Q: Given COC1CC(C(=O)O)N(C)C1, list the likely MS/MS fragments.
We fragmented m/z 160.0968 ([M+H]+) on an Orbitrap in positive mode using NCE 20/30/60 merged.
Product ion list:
# Major (30-100%)
114.0913 [C6H12NO+], 82.0648 [C5H8N+]
# Moderate (5-30%)
160.0971 [C7H14NO3+], 128.0706 [C6H10NO2+], 67.0414 [C4H5N+]
# Minor (0-5%)
100.0755 [C5H10NO+], 80.0492 [C5H6N+], 55.0540 [C4H7+]
